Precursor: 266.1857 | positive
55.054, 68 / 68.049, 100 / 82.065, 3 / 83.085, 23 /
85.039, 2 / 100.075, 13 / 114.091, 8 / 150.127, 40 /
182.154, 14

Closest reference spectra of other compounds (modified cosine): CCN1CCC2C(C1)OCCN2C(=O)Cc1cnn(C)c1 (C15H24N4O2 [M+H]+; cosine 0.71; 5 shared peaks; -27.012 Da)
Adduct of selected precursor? [M+H]+
What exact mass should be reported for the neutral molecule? 265.1790
Chemical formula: C14H23N3O2
Top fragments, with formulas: 182.154 C11H20NO+, 150.127 C10H16N+, 114.091 C6H12NO+, 100.075 C5H10NO+, 83.085 C6H11+, 82.065 C5H8N+, 68.049 C4H6N+, 55.054 C4H7+
Canonical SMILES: COC1CC(c2nnc(C)o2)N(CC2CCCC2)C1
MS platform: Orbitrap ID-X
CE: NCE 60
